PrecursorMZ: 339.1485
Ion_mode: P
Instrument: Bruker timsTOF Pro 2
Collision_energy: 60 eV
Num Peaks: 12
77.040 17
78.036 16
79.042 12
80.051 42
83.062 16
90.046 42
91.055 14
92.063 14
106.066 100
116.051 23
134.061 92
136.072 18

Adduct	[M+NH4]+
Candidate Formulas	C15H19N3O3S (-0.1 ppm), C11H18F2N5O2P (-6.1 ppm), C9H21F2N3O5S (-7.2 ppm), C7H15F4N7O3 (-8.0 ppm); 51 CHNOPSFCl formulas within 10 ppm
Formula	C15H19N3O3S
Precursor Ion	C15H23N4O3S+
Fragments	134.061 C8H8NO+, 116.051 C8H6N+, 106.066 C7H8N+, 90.046 C7H6+, 77.040 C6H5+
Diagnostic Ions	91.055 = benzyl/tropylium; 77.040 = phenyl
Rdbe	8
Smiles	CC(C)(C)c1noc(CS(=O)Cc2cccc(C(N)=O)c2)n1
